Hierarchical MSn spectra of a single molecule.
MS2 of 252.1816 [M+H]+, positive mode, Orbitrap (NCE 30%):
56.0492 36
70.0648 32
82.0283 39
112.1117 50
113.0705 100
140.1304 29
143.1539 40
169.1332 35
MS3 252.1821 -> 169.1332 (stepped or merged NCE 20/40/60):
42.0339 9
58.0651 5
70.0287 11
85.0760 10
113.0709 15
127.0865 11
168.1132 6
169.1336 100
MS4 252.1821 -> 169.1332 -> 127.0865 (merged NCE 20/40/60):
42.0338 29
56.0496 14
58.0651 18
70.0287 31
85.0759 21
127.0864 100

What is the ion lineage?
C12H22N5O+ -(C3H5N3)-> C9H17N2O+ -(C3H6)-> C6H11N2O+
FORMULA: C12H21N5O
SMILES: CC(C)C1CN(C)CCN1C(=O)c1cnnn1C
